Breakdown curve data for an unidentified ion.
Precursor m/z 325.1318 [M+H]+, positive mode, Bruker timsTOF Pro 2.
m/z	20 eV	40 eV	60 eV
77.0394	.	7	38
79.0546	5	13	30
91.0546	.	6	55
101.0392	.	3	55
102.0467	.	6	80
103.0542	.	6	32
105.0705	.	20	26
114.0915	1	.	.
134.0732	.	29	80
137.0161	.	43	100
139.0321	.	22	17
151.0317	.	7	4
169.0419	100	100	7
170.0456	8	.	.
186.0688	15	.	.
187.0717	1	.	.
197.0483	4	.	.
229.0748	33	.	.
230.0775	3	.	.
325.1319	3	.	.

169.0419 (C9H10ClO+) rules the low-energy spectrum, and 137.0161 (C8H6Cl+) rules the high-energy one.
formula	C16H21ClN2O3
smiles	COCC(NC(=O)NC1C=CC(CO)C1)c1ccc(Cl)cc1
